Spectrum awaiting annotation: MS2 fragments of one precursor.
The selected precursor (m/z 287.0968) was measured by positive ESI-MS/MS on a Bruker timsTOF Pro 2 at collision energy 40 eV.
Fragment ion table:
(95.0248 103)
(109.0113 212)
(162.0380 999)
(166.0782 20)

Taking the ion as [M+H]+, the neutral mass is 287.0968 - 1.0073 = 286.0895 Da.
Of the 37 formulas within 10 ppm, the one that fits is C14H14N4OS (+2.4 ppm, RDBE 10).
How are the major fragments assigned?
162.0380 C9H8NS+, loss of C5H7N3O
95.0248 C4H3N2O+, loss of C10H12N2S
Explained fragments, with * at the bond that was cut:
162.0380 *C(C)c1nc2ccccc2s1
95.0248 *C(=O)c1cc[nH]n1
Formula C14H14N4OS - structure CC(c1nc2ccccc2s1)N(C)C(=O)c1cc[nH]n1.
